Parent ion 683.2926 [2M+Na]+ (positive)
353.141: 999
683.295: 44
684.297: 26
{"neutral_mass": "330.1514", "formula": "C17H22N4OS", "instrument": "Bruker timsTOF Pro 2", "collision_energy": "20 eV", "ccs": "270.7"}
